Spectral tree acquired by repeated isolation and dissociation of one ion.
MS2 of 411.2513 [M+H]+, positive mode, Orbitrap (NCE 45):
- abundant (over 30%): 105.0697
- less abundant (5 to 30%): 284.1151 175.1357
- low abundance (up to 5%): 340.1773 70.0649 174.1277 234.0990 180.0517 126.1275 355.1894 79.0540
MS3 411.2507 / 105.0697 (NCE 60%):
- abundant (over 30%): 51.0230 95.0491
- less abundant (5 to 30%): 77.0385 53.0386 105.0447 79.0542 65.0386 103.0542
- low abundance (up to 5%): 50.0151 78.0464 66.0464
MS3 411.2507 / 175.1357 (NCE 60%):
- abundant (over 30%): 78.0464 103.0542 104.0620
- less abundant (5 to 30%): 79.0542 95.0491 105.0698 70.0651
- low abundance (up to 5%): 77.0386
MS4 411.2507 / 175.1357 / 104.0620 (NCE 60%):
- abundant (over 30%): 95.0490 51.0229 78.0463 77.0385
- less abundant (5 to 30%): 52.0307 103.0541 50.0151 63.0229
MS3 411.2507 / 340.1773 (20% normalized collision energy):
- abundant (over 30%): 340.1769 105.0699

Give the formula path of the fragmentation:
C22H31N6O2+, minus C14H22N6O2 gives C8H9+
C22H31N6O2+, minus C10H14N5O2 gives C12H17N+, minus C4H9N gives C8H8+
C22H31N6O2+, minus C4H9N gives C18H22N5O2+
FORMULA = C22H30N6O2
NAME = Vesatolimod
SMILES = CCCCOc1nc(N)c2c(n1)N(Cc1cccc(CN3CCCC3)c1)CC(=O)N2
